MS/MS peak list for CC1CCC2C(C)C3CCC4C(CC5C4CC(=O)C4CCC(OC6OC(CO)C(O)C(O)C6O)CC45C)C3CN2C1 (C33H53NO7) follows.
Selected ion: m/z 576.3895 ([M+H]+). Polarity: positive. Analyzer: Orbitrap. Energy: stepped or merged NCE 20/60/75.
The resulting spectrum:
81.0694 -- 3 [C6H9+]; 95.0856 -- 3 [C7H11+]; 98.0960 -- 28 [C6H12N+]; 396.3259 -- 8 [C27H42NO+]; 414.3369 -- 20 [C27H44NO2+]; 576.3891 -- 100 [C33H54NO7+]
